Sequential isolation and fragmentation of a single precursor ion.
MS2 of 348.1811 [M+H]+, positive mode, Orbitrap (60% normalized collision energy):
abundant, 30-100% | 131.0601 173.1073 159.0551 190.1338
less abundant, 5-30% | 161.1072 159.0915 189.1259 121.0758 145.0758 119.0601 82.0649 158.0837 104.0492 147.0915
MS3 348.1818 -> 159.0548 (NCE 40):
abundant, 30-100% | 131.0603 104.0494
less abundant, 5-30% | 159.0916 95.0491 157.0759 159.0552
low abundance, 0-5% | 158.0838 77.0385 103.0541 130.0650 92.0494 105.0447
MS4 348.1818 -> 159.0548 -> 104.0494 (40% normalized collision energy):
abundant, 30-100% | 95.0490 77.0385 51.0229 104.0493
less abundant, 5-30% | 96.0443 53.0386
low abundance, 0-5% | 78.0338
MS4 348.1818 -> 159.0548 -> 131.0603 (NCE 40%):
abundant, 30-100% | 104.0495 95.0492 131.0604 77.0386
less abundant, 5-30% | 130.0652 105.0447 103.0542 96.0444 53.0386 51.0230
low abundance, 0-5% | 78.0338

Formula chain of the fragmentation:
C20H22N5O+ -(C11H15N3)-> C9H7N2O+ -(C2HNO)-> C7H6N+
C20H22N5O+ -(C11H15N3)-> C9H7N2O+ -(CO)-> C8H7N2+
Formula: C20H21N5O
Smiles: c1ccc2c(CC(=O)N3Cc4ncccc4N4CCCC4C3)[nH]nc2c1
